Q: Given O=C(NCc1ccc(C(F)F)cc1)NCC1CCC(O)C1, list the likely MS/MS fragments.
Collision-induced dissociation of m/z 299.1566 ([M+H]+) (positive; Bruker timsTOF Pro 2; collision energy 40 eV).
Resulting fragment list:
141.0516(100) <C8H7F2+>
81.0707(62) <C6H9+>
98.0968(27) <C6H12N+>
91.0548(14) <C7H7+>
79.0551(13)
116.1076(4) <C6H14NO+>
77.0395(3)
Ion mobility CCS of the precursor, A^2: 169.2
